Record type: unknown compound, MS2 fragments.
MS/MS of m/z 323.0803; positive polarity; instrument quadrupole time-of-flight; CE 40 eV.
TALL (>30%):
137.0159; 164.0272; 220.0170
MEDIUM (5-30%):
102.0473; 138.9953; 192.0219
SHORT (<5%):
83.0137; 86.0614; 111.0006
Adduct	[M+H]+
Neutral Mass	322.0720
Precursor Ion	C15H16ClN2O4+
Fragments	220.0170 C11H7ClNO2+; 192.0219 C10H7ClNO+; 164.0272 C9H7ClN+
Formula	C15H15ClN2O4
Rdbe	9
Groups	carboxylic acid; amide; benzene ring; aryl chloride
Smiles	C(C(=O)NCC(C)C(=O)O)c1coc(-c2ccc(Cl)cc2)n1
